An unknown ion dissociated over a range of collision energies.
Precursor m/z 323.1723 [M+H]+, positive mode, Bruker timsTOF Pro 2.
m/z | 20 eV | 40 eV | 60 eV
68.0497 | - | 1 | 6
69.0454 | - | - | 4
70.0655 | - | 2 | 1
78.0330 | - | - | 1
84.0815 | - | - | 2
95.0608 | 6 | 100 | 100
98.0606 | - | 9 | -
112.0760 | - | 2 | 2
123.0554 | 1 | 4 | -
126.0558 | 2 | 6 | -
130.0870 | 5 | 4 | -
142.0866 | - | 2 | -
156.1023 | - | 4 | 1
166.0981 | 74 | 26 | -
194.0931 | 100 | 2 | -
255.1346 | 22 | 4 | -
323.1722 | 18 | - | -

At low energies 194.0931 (C9H12N3O2+) dominates the spectrum; 95.0608 (C5H7N2+) does so at high energies.
Question: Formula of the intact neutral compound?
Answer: C15H22N4O4
Question: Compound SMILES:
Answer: CC(C(=O)N(C)CC(=O)N1CCC(C(=O)O)CC1)n1cccn1
